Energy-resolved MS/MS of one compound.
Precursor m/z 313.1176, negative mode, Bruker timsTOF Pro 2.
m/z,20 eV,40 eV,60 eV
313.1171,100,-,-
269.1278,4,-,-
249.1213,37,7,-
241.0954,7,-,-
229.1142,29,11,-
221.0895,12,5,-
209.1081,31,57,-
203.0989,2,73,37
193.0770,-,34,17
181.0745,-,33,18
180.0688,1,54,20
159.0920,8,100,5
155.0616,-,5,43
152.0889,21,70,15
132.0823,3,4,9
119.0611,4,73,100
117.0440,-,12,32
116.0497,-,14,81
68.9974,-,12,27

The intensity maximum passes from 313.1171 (C15H16F3N2O2-) at low energy to 119.0611 (C7H7N2-) at high energy.
Q: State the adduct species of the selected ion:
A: [M-H]-
Q: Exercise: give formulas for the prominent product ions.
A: 249.1213 C14H15F2N2-; 229.1142 C14H14FN2-; 221.0895 C12H11F2N2-; 181.0745 C12H9N2-; 155.0616 C10H7N2-; 119.0611 C7H7N2-; 117.0440 C7H5N2-; 116.0497 C8H6N-
Q: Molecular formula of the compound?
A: C15H17F3N2O2
Q: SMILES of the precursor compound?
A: O=C(O)c1cccnc1N1CCC(C(F)(F)F)C2(CCC2)C1
